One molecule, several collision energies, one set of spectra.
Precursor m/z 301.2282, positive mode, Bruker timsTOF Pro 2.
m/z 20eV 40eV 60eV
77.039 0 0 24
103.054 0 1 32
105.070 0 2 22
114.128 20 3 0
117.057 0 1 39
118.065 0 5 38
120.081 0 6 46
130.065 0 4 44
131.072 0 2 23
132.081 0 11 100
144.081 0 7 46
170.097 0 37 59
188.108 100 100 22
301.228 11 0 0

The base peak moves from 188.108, C12H14NO+, at the lowest energy to 132.081, C9H10N+, at the highest.
adduct	[M+H]+
fragments	188.108 C12H14NO+, 170.097 C12H12N+, 144.081 C10H10N+, 132.081 C9H10N+, 131.072 C9H9N+, 130.065 C9H8N+, 120.081 C8H10N+, 118.065 C8H8N+
formula	C19H28N2O
smiles	CC(NCC1CCCCC1)c1cccc(N2CCCC2=O)c1
name	1-(3-{1-[(cyclohexylmethyl)amino]ethyl}phenyl)pyrrolidin-2-one
